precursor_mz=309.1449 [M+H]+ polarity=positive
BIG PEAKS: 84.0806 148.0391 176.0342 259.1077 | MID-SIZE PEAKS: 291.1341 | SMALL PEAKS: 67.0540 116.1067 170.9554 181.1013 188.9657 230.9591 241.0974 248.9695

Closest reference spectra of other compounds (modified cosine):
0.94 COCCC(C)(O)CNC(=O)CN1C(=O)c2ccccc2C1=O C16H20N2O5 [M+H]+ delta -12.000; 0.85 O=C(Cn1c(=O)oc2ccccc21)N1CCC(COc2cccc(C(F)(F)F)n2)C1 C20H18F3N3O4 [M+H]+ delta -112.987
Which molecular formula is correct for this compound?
C15H20N2O5
Which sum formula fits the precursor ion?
C15H21N2O5+
2D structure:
COCCC(C)(O)CNC(=O)Cn1c(=O)oc2ccccc21
Which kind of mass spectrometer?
Orbitrap ID-X
Collision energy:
20% (normalized)
